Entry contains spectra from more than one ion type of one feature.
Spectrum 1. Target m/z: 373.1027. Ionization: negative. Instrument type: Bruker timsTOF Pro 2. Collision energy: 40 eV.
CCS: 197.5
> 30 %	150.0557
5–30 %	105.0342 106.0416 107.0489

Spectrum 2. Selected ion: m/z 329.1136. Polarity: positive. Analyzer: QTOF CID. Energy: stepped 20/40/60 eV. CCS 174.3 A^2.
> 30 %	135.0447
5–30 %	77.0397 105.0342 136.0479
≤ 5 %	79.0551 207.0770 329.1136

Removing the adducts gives 328.1045 from 373.1027 as [M+HCOO]-, 328.1063 from 329.1136 as [M+H]+.
Provide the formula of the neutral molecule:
C17H16N2O5
Main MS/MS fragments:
from the [M+H]+ precursor, 135.0447 C8H7O2+; 105.0342 C7H5O+; 79.0551 C6H7+; 77.0397 C6H5+
Structure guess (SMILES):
c1(C)c(CC(=O)NCc2cccc3c2OCO3)cccc1[N+](=O)[O-]
Compound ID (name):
N-[(1,3-dioxaindan-4-yl)methyl]-2-(2-methyl-3-nitrophenyl)acetamide
